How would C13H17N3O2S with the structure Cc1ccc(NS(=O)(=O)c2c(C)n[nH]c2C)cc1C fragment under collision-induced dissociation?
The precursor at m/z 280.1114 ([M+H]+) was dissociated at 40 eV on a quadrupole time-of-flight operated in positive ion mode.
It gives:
       m/z  abundance annotation
================================
   77.0384          4      C6H5+
   81.0450          5    C4H5N2+
   91.0546          3      C7H7+
   93.0708          7      C7H9+
   95.0612         25    C5H7N2+
   96.0689        100    C5H8N2+
  106.0659         63     C7H8N+
  120.0815         47    C8H10N+
  121.0893         61    C8H11N+
  161.0389         10
Collision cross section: 166.4
